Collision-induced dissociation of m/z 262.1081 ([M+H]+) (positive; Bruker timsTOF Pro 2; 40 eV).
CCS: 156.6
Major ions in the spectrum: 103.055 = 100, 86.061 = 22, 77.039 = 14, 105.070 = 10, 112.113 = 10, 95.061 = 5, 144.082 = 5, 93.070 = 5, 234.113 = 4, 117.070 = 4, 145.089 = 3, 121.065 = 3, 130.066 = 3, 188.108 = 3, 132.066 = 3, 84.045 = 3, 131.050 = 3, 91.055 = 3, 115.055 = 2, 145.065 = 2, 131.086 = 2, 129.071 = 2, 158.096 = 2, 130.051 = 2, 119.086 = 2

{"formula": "C14H15NO4", "smiles": "O=C(O)C1COCCN1C(=O)C1Cc2ccccc21"}
